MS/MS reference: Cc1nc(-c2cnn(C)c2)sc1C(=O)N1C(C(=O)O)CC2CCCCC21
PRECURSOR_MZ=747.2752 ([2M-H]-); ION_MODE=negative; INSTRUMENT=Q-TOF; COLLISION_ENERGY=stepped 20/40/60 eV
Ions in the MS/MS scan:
'178.044': 19
'329.144': 24
'373.134': 100
